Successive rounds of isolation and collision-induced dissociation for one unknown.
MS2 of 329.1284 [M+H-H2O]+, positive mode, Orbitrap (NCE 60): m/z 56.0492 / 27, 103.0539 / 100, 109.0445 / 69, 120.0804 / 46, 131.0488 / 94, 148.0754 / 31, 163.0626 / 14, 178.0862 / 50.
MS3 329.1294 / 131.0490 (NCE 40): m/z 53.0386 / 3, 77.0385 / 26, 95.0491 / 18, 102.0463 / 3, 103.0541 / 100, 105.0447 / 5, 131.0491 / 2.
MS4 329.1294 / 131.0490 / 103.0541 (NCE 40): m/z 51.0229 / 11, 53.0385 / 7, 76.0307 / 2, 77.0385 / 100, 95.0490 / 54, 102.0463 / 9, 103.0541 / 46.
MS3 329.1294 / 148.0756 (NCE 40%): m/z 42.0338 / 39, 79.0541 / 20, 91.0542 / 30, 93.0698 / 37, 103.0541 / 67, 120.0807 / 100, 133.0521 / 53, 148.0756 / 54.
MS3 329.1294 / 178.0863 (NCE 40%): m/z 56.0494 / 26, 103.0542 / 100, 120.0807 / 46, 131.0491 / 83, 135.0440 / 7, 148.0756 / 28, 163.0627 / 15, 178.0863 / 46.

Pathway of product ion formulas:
C18H18FN2O3+, minus C9H11FN2O2 gives C9H7O+, minus CO gives C8H7+
C18H18FN2O3+, minus C9H8FNO2 gives C9H10NO+
C18H18FN2O3+, minus C8H6FNO gives C10H12NO2+
Question: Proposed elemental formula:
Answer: C18H19FN2O4
Question: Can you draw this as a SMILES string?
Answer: CC(O)(CNC(=O)NCc1ccc(F)cc1)c1ccc2c(c1)OCO2
